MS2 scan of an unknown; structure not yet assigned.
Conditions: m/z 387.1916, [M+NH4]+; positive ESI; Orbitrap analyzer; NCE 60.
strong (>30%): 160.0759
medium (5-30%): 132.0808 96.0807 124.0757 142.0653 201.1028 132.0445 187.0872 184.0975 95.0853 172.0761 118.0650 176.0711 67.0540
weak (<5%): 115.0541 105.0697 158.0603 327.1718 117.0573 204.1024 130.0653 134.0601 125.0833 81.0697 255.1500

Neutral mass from [M+NH4]+: 387.1916 - 18.0338 = 369.1578 Da.
5 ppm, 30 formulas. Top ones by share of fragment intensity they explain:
C21H23NO5 +0.4 ppm, 100%
C14H23N7O3S -1.4 ppm, 100%
C15H24N5O4P +3.2 ppm, 100%
C14H20FN7O4 +4.6 ppm, 100%
Tied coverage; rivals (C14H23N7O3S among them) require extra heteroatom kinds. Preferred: C21H23NO5, +0.4 ppm, RDBE 11.
Interpreting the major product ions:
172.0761 C11H10NO+, loss of C10H17NO4
160.0759 C10H10NO+, loss of C11H17NO4
142.0653 C10H8N+, loss of C11H19NO5
132.0808 C9H10N+, loss of C12H17NO5
132.0445 C8H6NO+, loss of C13H21NO4
124.0757 C7H10NO+, loss of C14H17NO4
118.0650 C8H8N+, loss of C13H19NO5
96.0807 C6H10N+, loss of C15H17NO5
95.0853 C7H11+, loss of C14H16N2O5
Can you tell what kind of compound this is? Benzazepines
Which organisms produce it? Fumaria rostellata
The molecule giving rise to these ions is COc1cc2c(cc1O)C1(OC)Cc3ccc4c(c3C1N(C)CC2)OCO4 (C21H23NO5).
